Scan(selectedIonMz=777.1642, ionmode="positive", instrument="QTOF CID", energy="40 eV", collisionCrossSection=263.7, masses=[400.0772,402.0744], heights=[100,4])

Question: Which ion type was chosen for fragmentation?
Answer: [2M+Na]+
Question: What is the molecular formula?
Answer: C17H19N3O3S2
